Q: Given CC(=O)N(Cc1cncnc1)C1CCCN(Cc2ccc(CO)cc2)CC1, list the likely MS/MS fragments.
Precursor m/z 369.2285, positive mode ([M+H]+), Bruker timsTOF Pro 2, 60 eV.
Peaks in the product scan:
m/z 77.0384; 1.00 | 79.0540; 0.10 | 91.0541; 0.93 | 93.0698; 0.90 | 96.0808; 0.05 | 98.0965; 0.04 | 103.0542; 0.06 | 121.0651; 0.51.
Collision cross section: 193.3
